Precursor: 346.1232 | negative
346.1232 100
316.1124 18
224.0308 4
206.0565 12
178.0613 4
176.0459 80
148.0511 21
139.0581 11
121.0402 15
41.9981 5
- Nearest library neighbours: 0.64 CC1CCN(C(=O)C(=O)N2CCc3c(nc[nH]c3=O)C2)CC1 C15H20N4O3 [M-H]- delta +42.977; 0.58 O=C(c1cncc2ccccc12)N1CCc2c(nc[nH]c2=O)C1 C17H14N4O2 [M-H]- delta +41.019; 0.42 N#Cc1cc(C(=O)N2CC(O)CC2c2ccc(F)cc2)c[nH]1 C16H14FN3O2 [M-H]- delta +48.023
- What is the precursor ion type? [M-H]-
- Which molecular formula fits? C17H21N3O3S
- Top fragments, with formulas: 316.1124 C16H18N3O2S-; 148.0511 C7H6N3O-; 121.0402 C6H5N2O-; 41.9981 CNO-
- Annotated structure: CS(=O)(=O)C1CCCN(C(=O)c2cnn(-c3ccccc3)c2)CC1
- Compound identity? 4-methanesulfonyl-1-(1-phenyl-1H-pyrazole-4-carbonyl)azepane
- Instrument: Orbitrap ID-X
- Energy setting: NCE 20/45/60 merged
